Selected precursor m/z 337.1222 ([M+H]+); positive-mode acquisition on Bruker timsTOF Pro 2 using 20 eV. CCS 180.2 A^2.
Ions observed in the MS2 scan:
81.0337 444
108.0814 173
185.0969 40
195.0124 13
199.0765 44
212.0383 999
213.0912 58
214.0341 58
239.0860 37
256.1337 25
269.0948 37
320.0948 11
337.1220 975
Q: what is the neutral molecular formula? C16H20N2O4S. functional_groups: amide, sulfonamide, benzene ring, furan. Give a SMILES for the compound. CCN(Cc1ccoc1)C(=O)c1cc(C)c(C)c(S(N)(=O)=O)c1.
